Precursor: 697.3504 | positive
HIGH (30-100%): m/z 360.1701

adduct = [2M+Na]+
neutral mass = 337.1802
formula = C17H24FN3O3
instrument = Bruker timsTOF Pro 2
collision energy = 20 eV
ccs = 266.7
